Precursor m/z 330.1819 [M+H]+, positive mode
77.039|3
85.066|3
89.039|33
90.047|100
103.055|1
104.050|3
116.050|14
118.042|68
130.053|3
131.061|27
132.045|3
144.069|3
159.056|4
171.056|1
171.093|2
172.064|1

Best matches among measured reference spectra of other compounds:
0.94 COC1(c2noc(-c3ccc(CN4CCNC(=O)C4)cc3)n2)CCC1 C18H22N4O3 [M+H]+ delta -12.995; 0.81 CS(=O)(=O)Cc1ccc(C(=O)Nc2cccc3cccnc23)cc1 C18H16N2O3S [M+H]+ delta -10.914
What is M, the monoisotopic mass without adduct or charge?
329.1739
From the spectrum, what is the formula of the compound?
C18H23N3O3
2D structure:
COC1(c2noc(-c3ccc(CN4CCOCC4)cc3)n2)CCC1
Which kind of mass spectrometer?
Bruker timsTOF Pro 2
Which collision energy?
60 eV
CCS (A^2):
193.1
